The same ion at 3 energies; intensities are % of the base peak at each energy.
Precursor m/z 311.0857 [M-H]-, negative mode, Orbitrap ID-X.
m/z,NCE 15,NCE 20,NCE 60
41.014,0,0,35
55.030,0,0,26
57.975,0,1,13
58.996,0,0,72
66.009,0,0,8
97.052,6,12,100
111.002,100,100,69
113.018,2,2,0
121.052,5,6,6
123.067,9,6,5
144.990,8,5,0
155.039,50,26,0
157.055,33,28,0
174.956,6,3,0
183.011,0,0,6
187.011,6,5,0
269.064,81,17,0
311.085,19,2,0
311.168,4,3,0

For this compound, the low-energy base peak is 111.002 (C4H3N2S-) and the high-energy base peak is 97.052 (C3H5N4-).
Formula	C10H16N8S2
Class	Azoles / Thiazoles
Smiles	CN=C(NC#N)NCCSCc1csc(N=C(N)N)n1
Name	Tiotidine
